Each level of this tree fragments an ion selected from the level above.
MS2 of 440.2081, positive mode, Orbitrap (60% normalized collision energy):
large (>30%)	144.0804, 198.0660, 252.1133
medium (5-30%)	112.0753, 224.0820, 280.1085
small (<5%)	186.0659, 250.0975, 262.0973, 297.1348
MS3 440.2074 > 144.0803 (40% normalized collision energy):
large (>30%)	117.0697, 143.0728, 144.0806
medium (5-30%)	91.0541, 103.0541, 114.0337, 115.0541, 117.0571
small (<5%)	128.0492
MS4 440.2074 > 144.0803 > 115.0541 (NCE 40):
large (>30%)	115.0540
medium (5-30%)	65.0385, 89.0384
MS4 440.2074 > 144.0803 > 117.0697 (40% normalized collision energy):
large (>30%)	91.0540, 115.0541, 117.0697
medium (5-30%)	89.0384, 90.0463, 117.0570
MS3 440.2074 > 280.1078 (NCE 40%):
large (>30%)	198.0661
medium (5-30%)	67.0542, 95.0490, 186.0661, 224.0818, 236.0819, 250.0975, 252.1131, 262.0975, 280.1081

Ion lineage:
C26H26N5O2+ -(C16H16N4O2)-> C10H10N+ -(CH3N)-> C9H7+
C26H26N5O2+ -(C16H16N4O2)-> C10H10N+ -(CHN)-> C9H9+
C26H26N5O2+ -(C10H12N2)-> C16H14N3O2+
1. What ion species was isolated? [M+H]+
2. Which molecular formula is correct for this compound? C26H25N5O2
3. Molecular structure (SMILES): O=C(NCCc1c[nH]c2ccccc12)C1CCN(c2ncnc3c2oc2ccccc23)CC1
